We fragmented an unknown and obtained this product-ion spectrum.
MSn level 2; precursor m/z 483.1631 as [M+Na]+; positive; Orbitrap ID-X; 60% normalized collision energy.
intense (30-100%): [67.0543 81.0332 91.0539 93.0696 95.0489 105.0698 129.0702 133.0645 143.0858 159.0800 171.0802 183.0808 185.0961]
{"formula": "C24H28O9", "smiles": "CC(=O)OCC12C(=O)CC(C)C3(CC(c4ccoc4)OC3=O)C1CCC(OC(C)=O)C21CO1", "name": "Teucryeminone"}
